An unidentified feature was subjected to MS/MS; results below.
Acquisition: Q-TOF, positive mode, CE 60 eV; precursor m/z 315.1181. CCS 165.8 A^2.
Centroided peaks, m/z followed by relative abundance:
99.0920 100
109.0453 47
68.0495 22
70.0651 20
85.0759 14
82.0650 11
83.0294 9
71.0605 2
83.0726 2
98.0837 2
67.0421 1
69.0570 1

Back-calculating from [M+H]+, 315.1181 - 1.0073 yields a neutral mass of 314.1108 Da.
10 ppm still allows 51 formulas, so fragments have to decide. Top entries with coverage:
C14H17ClF2N4 -0.5 ppm, 100%
C12H13F3N6O +1.7 ppm, 100%
C14H19FN2O3S +2.5 ppm, 100%
C15H12F2N6 +5.3 ppm, 100%
Both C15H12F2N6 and C14H19FN2O3S rationalize the MS/MS pattern to the same extent, and the correct formula is C14H19FN2O3S (+2.5 ppm, RDBE 6).
Explaining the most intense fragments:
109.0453 C7H6F+, loss of C7H14N2O3S; fluorobenzyl
99.0920 C5H11N2+, loss of C9H9FO3S
85.0759 C4H9N2+, loss of C10H11FO3S
82.0650 C5H8N+, loss of C9H12FNO3S
70.0651 C4H8N+, loss of C10H12FNO3S
68.0495 C4H6N+, loss of C10H14FNO3S
Fragments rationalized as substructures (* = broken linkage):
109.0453 *c1cc(F)ccc1C
99.0920 *N1CCCN(*)CC1
These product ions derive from CC(=O)N1CCCN(S(=O)(=O)c2cc(F)ccc2C)CC1, molecular formula C14H19FN2O3S.
